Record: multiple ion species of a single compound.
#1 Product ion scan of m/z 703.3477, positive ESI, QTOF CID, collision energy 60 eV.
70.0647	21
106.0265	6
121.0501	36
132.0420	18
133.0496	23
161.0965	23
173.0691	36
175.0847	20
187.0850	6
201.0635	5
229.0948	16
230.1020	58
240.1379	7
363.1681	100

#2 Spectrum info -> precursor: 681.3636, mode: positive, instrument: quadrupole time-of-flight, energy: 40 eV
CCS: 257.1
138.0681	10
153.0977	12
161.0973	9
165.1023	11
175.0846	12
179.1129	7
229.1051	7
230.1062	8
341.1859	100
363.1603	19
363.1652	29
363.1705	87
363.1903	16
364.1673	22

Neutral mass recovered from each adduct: 340.1792 from 703.3477 as [2M+Na]+; 340.1782 from 681.3636 as [2M+H]+.
Which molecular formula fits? C20H24N2O3
Major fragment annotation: from the [2M+H]+ precursor, 341.1859 C20H25N2O3+, 175.0846 C10H11N2O+, 165.1023 C9H13N2O+, 161.0973 C11H13O+
Chemical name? 2-(2,3-dihydro-1H-inden-5-yloxy)-1-[2-(5-methyl-1,2-oxazol-3-yl)pyrrolidin-1-yl]propan-1-one
Top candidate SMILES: Cc1cc(C2CCCN2C(=O)C(C)Oc2ccc3c(c2)CCC3)no1
